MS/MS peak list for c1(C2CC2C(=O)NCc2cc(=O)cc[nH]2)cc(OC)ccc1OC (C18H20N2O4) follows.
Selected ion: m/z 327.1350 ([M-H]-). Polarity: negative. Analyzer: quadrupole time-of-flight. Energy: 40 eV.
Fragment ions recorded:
94.030 [0.32] C5H4NO- / 107.038 [0.10] C6H5NO- / 121.040 [0.15] C6H5N2O- / 123.056 [1.00] C6H7N2O- / 129.034 [0.04] C9H5O- / 145.028 [0.03] / 146.036 [0.03] C9H6O2- / 147.045 [0.27] C9H7O2- / 148.053 [0.33] C9H8O2- / 149.036 [0.30] C7H5N2O2- / 161.035 [0.03] C8H5N2O2- / 163.050 [0.07] C8H7N2O2- / 173.024 [0.05] / 173.048 [0.04] C10H7NO2- / 174.032 [0.10] / 189.043 [0.10] / 189.067 [0.04] C10H9N2O2- / 279.078 [0.03] C16H11N2O3- / 312.112 [0.12] C17H16N2O4-
CCS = 186.5
